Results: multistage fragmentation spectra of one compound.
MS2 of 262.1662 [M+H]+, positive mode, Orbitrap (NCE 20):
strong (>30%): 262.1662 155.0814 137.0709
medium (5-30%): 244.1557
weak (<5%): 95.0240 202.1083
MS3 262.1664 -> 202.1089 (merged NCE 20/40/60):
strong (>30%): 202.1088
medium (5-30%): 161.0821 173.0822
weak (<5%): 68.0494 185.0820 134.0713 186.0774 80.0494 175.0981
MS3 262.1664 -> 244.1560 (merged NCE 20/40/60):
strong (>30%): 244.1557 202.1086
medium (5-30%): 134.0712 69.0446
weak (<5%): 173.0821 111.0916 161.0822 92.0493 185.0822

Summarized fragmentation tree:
C13H20N5O+ -(C3H8O)-> C10H12N5+
C13H20N5O+ -(H2O)-> C13H18N5+
Q: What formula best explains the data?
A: C13H19N5O
Q: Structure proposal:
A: CCc1nn(C)cc1NC(=O)c1ccn(C(C)C)n1
